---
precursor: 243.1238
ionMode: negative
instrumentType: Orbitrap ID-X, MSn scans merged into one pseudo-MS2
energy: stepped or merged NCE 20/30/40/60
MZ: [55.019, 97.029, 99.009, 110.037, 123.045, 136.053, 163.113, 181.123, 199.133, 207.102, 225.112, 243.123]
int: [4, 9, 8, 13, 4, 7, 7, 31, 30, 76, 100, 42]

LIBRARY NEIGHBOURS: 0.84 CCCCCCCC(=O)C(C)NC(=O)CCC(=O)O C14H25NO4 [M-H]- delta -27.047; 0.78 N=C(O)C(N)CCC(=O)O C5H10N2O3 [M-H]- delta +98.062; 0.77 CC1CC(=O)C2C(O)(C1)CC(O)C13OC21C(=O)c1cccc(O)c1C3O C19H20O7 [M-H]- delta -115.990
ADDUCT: [M-H]-
FORMULA: C12H20O5
CLASS: Medium-chain keto acids and derivatives
GROUPS: carboxylic acid; ketone; long alkyl chain
SMILES: C(CC(=O)O)C(=O)CCCCCCCC(=O)O
NAME: 4-Oxododecanedioic acid
REPORTED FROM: Fusarium fujikuroi
